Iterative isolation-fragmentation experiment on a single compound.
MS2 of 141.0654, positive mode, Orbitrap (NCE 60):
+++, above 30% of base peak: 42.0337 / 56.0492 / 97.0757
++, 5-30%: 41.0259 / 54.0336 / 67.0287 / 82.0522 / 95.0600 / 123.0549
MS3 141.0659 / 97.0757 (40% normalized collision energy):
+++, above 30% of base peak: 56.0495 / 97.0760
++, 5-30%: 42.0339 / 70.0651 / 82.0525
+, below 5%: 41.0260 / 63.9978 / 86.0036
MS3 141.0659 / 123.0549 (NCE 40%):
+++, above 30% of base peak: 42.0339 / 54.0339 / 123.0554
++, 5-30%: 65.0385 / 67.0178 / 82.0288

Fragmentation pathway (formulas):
C6H9N2O2+, minus CO2 gives C5H9N2+
C6H9N2O2+, minus H2O gives C6H7N2O+
Q: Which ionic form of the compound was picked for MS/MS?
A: [M+H]+
Q: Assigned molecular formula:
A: C6H8N2O2
Q: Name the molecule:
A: 3,5-Dimethyl-1H-pyrazole-4-carboxylic Acid
Q: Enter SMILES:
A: Cc1n[nH]c(C)c1C(=O)O
